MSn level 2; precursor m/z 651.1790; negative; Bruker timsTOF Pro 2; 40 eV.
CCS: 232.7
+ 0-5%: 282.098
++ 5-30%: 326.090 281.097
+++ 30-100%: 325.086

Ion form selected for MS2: [2M-H]-
Neutral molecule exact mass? 326.0936
What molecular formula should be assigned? C14H18N2O5S
Interpreted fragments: 325.086 C14H17N2O5S-
